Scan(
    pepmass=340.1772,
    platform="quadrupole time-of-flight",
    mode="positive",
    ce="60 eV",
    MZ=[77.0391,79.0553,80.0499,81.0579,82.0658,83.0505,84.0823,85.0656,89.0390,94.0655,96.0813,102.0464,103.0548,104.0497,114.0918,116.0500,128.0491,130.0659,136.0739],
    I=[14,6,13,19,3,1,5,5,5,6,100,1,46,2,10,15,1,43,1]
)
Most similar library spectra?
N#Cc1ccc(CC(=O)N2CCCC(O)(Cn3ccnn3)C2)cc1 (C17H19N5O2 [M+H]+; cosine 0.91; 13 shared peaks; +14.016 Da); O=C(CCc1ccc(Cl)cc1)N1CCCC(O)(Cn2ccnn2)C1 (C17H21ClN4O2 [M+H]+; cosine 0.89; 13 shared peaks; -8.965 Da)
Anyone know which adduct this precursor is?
[M+H]+
Write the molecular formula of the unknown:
C18H21N5O2
Can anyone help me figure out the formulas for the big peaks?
130.0659 C9H8N+; 116.0500 C8H6N+; 114.0918 C6H12NO+; 103.0548 C8H7+; 96.0813 C6H10N+; 81.0579 C5H7N+; 80.0499 C5H6N+; 77.0391 C6H5+
Any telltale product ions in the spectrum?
84.0823 = tetrahydropyridinium (piperidine type); 77.0391 = phenyl
Assigned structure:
C1(O)(Cn2ccnn2)CCCN(C(=O)CCc2ccc(C#N)cc2)C1
